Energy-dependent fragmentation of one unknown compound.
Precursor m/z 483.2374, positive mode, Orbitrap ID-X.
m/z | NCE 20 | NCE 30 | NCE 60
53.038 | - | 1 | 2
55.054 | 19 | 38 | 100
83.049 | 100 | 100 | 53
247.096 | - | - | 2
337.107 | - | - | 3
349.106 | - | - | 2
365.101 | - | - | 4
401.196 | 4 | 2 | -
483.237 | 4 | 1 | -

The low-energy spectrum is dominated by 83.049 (C5H7O+), the high-energy spectrum by 55.054 (C4H7+).
{"adduct": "[M+H-H2O]+", "formula": "C28H36O8", "class": "Phenylpropanoids and polyketides > Tannins", "smiles": "CC=C(C)C(=O)Oc1c(OC)c(OC)cc2c1-c1c(cc(OC)c(OC)c1OC)CC(C)(O)C(C)C2"}
